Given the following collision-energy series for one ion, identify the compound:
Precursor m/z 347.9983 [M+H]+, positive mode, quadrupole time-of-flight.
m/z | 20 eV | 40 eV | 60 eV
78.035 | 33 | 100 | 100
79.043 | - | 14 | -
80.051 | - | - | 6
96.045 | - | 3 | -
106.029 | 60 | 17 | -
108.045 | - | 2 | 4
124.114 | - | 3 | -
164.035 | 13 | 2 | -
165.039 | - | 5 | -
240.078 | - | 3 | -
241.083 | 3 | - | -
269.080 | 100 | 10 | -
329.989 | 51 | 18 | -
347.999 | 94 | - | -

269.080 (C14H11N3O3+) dominates at low energy and 78.035 (C5H4N+) at high energy.
{"fragments": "329.989 C14H9BrN3O2+, 269.080 C14H11N3O3+, 106.029 C6H4NO+, 79.043 C5H5N+, 78.035 C5H4N+", "formula": "C14H10BrN3O3", "name": "N-(6-bromo-3-oxo-3,4-dihydro-2H-1,4-benzoxazin-7-yl)pyridine-2-carboxamide", "smiles": "N1C(=O)COc2cc(NC(=O)c3ccccn3)c(Br)cc21"}
